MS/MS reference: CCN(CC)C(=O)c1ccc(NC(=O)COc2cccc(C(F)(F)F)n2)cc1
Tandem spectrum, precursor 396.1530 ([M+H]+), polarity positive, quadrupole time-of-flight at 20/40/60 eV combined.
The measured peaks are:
78.034 [8] 92.050 [4] 104.050 [6] 120.045 [34] 126.015 [3] 128.031 [76] 132.045 [24] 146.022 [27] 148.037 [15] 160.040 [9] 164.032 [4] 176.032 [100] 193.134 [22] 204.027 [42] 205.134 [7] 323.065 [12] 396.154 [88]
